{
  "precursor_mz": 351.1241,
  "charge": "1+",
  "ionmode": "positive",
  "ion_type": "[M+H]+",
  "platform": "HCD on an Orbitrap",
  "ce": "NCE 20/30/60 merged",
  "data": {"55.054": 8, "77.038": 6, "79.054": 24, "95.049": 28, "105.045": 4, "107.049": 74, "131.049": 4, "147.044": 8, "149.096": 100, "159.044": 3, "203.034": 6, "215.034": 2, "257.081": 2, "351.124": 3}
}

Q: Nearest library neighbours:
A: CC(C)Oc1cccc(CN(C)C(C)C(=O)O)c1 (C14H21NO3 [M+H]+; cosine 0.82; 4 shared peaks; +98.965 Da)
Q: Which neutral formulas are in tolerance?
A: C11H19FN6O4S (-1.2 ppm), C21H18O5 (+4.0 ppm), C10H22F3N4O2PS (+4.3 ppm), C20H19N2O2P (-4.5 ppm), C15H11FN10 (+4.6 ppm); 47 CHNOPSFCl formulas within 5 ppm
Q: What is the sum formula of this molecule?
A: C21H18O5
Q: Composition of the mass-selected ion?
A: C21H19O5+
Q: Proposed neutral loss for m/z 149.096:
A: C11H6O4
Q: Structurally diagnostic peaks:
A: 77.038 = phenyl
Q: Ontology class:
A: Furanocoumarins
Q: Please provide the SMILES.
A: O=c1ccc2c(OCCCCOc3ccccc3)c3ccoc3cc2o1
Q: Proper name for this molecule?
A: 5-(4-Phenoxybutoxy)psoralen
